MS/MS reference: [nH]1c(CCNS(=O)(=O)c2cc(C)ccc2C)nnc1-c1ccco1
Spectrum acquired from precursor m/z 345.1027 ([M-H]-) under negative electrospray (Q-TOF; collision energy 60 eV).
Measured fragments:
184.0446	21	C8H10NO2S-
148.0592	3
148.0516	18	C7H6N3O-
147.0435	5
133.0271	3
120.0575	100	C6H6N3-
119.0493	7
105.0329	5
94.0299	14
79.9810	9	H2NO2S-
79.0186	15
78.9732	14	HNO2S-
